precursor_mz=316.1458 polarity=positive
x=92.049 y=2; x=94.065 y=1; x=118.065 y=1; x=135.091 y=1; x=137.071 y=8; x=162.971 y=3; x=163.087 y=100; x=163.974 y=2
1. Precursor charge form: [M+H]+
2. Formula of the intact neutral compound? C17H18FN3O2
3. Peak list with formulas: 163.087 C9H11N2O+, 137.071 C7H9N2O+
4. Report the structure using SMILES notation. Cc1ccc(F)cc1NC(=O)C(C)n1nc2c(cc1=O)CCC2
5. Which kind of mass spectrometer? Orbitrap ID-X
6. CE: NCE 60%
